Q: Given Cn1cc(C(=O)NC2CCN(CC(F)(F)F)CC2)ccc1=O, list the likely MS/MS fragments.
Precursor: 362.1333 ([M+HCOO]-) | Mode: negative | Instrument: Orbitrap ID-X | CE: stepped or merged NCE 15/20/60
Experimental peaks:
316.1287 999 C14H17F3N3O2-
44.9978 356
108.0450 143
296.1220 38 C14H16F2N3O2-
362.1352 26
41.9981 25 CNO-
